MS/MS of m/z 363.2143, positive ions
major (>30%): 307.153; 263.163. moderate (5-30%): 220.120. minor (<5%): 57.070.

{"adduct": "[M+H]+", "formula": "C17H26N6O3", "fragments": "220.120 C10H14N5O+; 57.070 C4H9+", "smiles": "COCCn1cnc2c(N3CCN(C(=O)OC(C)(C)C)CC3)ncnc21", "name": "tert-butyl 4-[9-(2-methoxyethyl)-9H-purin-6-yl]piperazine-1-carboxylate", "instrument": "Orbitrap ID-X", "collision_energy": "20% (normalized)"}
